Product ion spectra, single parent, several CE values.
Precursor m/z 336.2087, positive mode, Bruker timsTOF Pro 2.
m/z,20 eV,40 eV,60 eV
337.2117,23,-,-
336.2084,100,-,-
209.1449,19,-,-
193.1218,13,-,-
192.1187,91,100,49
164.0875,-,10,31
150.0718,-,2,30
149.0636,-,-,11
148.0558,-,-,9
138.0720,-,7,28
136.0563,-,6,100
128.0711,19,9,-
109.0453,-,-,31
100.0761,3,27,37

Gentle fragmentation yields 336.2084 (C18H27FN3O2+) as the main ion, while stronger fragmentation makes 136.0563 (C8H7FN+) the main ion.
Precursor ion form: [M+H]+. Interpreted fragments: 209.1449 C12H18FN2+, 192.1187 C12H15FN+, 164.0875 C10H11FN+, 150.0718 C9H9FN+, 149.0636 C9H8FN+, 138.0720 C8H9FN+, 136.0563 C8H7FN+, 128.0711 C6H10NO2+. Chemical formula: C18H26FN3O2. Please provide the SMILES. CNC(=O)CCCC(=O)NC1CCCN(c2cc(C)ccc2F)C1.
